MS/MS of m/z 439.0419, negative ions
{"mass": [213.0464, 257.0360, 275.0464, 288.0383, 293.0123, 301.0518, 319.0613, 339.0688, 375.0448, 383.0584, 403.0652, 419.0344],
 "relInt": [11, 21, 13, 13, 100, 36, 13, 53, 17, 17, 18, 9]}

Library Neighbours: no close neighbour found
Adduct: [M-H]-
Neutral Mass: 440.0499
Formula: C18H12ClF3N4O4
Class: Quinolines and derivatives / Quinoline carboxylic acids
Smiles: c12c(Cl)c(N3CC(O)C3)c(F)cc1c(=O)c(C(=O)O)cn2-c1nc(N)c(F)cc1F
Name: Delafloxacin
Instrument: Orbitrap ID-X
Collision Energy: NCE 15
